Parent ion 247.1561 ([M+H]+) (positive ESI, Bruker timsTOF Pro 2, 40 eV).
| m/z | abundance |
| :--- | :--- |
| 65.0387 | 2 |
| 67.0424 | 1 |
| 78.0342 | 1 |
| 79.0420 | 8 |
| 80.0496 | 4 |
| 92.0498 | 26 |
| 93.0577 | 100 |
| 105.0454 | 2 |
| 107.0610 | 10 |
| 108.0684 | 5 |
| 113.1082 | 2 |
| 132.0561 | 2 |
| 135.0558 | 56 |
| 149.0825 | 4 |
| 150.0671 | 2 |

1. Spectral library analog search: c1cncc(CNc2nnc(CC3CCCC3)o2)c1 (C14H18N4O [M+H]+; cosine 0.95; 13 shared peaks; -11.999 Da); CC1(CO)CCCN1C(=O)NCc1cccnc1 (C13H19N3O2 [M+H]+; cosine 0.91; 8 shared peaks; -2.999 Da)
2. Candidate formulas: C10H19FN4O2 (-1.5 ppm), C13H18N4O (+3.1 ppm), C11H23N2O2P (-3.6 ppm), C12H23ClN2O (-4.3 ppm), C8H18F4N4 (+8.4 ppm); 7 CHNOPSFCl formulas within 10 ppm
3. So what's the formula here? C13H18N4O
4. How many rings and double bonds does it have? 7
5. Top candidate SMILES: c1cncc(CNc2nnc(CC(C)(C)C)o2)c1
6. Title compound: 5-(2,2-dimethylpropyl)-N-[(pyridin-3-yl)methyl]-1,3,4-oxadiazol-2-amine
